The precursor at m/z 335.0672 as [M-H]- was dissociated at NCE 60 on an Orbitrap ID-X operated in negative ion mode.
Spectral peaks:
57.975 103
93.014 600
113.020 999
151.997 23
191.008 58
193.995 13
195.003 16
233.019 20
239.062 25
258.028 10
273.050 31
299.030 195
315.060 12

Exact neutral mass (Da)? 336.0744. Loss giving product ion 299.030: CH5F. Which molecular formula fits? C16H14F2N2O2S. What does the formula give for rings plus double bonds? 10. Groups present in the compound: amide, ketone, benzene ring, thiazole, aryl fluoride. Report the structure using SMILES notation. CC1(C)CC(=O)c2sc(NC(=O)c3c(F)cccc3F)nc2C1.
